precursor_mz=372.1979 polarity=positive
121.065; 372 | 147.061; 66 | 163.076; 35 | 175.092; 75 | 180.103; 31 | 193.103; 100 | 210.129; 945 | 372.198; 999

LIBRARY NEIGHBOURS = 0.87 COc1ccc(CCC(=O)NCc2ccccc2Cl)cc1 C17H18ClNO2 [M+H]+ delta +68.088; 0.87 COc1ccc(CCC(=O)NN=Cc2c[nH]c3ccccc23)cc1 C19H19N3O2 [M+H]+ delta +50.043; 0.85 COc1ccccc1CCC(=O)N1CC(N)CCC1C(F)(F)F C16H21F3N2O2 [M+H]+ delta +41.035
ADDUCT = [M+H]+
FORMULA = C22H26FNO3
GROUPS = amide; methoxy; benzene ring; aryl fluoride
SMILES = c1ccc(F)cc1C1(CNC(=O)CCc2ccc(OC)cc2)CCOCC1
INSTRUMENT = Bruker timsTOF Pro 2
COLLISION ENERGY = 20 eV
CCS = 187.7
